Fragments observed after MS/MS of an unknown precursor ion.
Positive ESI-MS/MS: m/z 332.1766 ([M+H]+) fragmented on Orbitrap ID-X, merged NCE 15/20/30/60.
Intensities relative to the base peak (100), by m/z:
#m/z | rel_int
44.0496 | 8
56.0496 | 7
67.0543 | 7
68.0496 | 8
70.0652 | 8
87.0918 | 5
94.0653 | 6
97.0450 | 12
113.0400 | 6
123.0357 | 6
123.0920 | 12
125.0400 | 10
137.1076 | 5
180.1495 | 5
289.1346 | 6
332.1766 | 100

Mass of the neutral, [M+H]+ basis: 332.1766 - 1.0073 = 331.1693 Da
Mass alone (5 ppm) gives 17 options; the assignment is C18H22FN3O2, error -0.9 ppm, RDBE 9.
Candidate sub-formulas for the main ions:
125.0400 C7H6FO+, loss of C11H17N3O
123.0920 C7H11N2+, loss of C11H12FNO2
97.0450 C6H6F+, loss of C12H17N3O2
70.0652 C4H8N+, loss of C14H15FN2O2
68.0496 C4H6N+, loss of C14H17FN2O2
Q: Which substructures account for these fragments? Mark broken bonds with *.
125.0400 *COc1ccc(F)cc1
97.0450 *c1ccc(F)cc1
Note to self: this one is N#CC1CCC(N2CCN(C(=O)COc3ccc(F)cc3)CC2)C1, C18H22FN3O2.
Because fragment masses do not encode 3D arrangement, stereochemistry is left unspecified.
